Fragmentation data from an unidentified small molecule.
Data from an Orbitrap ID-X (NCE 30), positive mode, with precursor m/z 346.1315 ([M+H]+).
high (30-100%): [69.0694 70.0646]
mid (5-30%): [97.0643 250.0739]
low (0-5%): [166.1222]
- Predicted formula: C18H20ClN3O2
- Annotated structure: O=C(C1CCCC1)N1CCCC1c1nc(-c2cccc(Cl)c2)no1
- Compound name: 3-(3-CHLOROPHENYL)-5-(1-CYCLOPENTANECARBONYLPYRROLIDIN-2-YL)-1,2,4-OXADIAZOLE
